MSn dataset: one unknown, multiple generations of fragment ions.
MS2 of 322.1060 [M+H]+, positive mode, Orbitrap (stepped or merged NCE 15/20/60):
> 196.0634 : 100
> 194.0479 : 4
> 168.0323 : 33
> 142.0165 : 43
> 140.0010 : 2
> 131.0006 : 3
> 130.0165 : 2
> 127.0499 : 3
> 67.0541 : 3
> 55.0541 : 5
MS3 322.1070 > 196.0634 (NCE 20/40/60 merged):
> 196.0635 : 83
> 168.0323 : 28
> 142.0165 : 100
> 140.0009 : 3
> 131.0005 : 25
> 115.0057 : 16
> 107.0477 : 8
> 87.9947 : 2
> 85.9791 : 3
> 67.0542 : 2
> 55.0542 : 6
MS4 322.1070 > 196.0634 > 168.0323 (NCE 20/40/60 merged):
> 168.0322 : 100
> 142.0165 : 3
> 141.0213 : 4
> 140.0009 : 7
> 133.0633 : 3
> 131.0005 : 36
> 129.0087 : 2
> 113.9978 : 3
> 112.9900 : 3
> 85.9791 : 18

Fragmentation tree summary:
C14H17ClN5O2+ -(C5H6N2O2)-> C9H11ClN3+ -(C2H4)-> C7H7ClN3+
{"formula": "C14H16ClN5O2", "name": "5-chloro-2-{4-[(5-methoxypyrimidin-2-yl)oxy]piperidin-1-yl}pyrimidine", "smiles": "COc1cnc(OC2CCN(c3ncc(Cl)cn3)CC2)nc1"}
